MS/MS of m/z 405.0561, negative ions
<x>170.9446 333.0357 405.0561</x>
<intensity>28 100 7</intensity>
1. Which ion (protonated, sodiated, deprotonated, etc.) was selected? [M-H]-
2. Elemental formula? C17H19BrN4O3
3. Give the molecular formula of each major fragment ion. 333.0357 C14H14BrN4O-; 170.9446 C6H4BrO-
4. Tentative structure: CC(Oc1ccc(Br)cc1)C(=O)Nc1cnn(CC(=O)NC2CC2)c1
5. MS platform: Orbitrap ID-X
6. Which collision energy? NCE 20%
